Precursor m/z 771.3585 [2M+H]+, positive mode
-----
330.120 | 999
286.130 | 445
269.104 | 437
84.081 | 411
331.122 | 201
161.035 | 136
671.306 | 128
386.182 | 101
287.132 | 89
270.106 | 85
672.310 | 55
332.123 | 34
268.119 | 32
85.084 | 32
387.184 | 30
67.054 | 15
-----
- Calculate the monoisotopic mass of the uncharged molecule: 385.1750
- Formula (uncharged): C19H23N5O4
- Structure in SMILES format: CC(C)(C)OC(=O)NC1(c2noc(-c3cccc4[nH]c(=O)[nH]c34)n2)CCCC1
- Which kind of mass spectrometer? Bruker timsTOF Pro 2
- Energy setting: 20/40/60 eV combined
- Collision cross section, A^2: 270.6
